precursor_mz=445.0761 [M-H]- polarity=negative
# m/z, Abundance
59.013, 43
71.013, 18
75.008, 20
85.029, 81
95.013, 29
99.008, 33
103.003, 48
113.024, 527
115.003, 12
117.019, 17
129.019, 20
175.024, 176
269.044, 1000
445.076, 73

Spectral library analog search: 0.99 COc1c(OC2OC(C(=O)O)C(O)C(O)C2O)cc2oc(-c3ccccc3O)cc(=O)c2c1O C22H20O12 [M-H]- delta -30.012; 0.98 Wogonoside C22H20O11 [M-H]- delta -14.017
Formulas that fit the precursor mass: C16H18F4O10 (-0.5 ppm), C12H18Cl2F6N6O (+2.3 ppm), C13H24ClF4N2O4PS (+3.3 ppm), C21H18O11 (-3.4 ppm); 185 CHNOPSFCl formulas within 5 ppm
From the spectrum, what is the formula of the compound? C21H18O11
Which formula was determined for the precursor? C21H17O11-
Proposed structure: C1(Oc2cc(O)c3c(=O)cc(-c4ccc(O)cc4)oc3c2)OC(C(=O)O)C(O)C(O)C1O
Molecule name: apigenin-7-O-glucuronide
Natural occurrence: Tanacetum parthenium, Scutellaria baicalensis, Scutellaria albida, among others
MS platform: Orbitrap ID-X
Which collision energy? NCE 20
